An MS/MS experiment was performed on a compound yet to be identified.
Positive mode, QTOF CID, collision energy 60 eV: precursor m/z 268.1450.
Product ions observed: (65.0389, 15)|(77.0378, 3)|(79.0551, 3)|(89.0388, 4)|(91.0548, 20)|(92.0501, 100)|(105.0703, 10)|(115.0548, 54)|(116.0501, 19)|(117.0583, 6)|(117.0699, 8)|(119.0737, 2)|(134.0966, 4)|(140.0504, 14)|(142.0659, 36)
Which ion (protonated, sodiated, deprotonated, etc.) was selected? [M+H]+
For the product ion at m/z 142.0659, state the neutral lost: C6H10N2O
Which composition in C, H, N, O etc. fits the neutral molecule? C16H17N3O
Hydrogen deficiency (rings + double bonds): 10
Please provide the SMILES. O=C(NCc1ccccn1)N1CCc2ccccc2C1
